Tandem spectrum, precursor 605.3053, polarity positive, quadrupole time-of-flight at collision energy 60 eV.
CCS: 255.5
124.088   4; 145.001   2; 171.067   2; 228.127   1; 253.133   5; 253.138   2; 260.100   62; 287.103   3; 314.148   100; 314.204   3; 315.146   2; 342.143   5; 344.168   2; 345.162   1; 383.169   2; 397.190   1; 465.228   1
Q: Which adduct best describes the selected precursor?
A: [2M+Na]+
Q: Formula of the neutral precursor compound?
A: C15H21N3O3
Q: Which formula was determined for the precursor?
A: C30H42N6NaO6+
Q: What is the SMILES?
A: C(Oc1cnc(C(=O)N2CCOCC(C)C2)cn1)C1CC1
